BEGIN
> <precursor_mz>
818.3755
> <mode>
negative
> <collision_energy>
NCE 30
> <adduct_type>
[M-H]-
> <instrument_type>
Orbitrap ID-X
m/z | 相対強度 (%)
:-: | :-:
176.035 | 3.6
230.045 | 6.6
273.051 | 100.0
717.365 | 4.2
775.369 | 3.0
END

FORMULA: C42H49N11O7
FRAGMENTS: 717.365 C39H45N10O4-, 273.051 C13H9N2O5-, 230.045 C12H8NO4-, 176.035 C9H6NO3-
SMILES: c12cccc(OCC(=O)NCCCCN3CCN(c4ccc(Nc5ncc6cc(C(=O)N(C)C)n(C7CCCC7)c6n5)nc4)CC3)c1C(=O)N(C1CCC(=O)NC1=O)C2=O
NAME: BSJ-04-132
